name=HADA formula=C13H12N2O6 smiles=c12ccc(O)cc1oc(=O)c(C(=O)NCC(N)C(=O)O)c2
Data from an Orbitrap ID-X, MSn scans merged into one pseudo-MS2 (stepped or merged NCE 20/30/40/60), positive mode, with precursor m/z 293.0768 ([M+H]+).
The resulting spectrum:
ProductMz = 105.033,175.039,189.018,201.066,202.050,207.029,229.061,276.051
I = 86,26,55,39,21,70,100,60
